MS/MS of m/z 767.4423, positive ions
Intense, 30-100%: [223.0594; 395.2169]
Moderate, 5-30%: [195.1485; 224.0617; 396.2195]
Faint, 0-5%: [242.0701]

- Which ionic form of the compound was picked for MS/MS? [2M+Na]+
- Identify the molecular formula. C19H28N6O2
- MS2 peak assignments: 395.2169 C19H28N6NaO2+, 223.0594 C10H8N4NaO+
- Any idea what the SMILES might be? Cc1ccnc(-n2nccc2NC(=O)N(C)CCN2CC(C)OC(C)C2)c1
- Which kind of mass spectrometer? Bruker timsTOF Pro 2
- Energy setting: stepped 20/40/60 eV
- Collision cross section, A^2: 271.2
